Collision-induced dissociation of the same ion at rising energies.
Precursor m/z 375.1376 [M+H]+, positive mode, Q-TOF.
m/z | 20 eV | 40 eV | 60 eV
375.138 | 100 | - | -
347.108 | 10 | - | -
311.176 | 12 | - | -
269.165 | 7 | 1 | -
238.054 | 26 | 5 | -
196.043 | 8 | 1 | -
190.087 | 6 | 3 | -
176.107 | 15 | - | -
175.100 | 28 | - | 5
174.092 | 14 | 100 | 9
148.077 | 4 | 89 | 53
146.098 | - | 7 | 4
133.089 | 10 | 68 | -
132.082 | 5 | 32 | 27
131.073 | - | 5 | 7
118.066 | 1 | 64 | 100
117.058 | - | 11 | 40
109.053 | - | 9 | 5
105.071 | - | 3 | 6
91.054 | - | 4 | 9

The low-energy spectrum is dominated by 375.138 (C19H23N2O4S+), the high-energy spectrum by 118.066 (C8H8N+).
fragments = 238.054 C11H12NO3S+; 176.107 C11H14NO+; 175.100 C11H13NO+; 174.092 C11H12NO+; 148.077 C9H10NO+; 133.089 C9H11N+; 132.082 C9H10N+; 118.066 C8H8N+
formula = C19H22N2O4S
smiles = CCOc1cccc(NS(=O)(=O)c2ccc3c(c2)CC(C)N3C(C)=O)c1
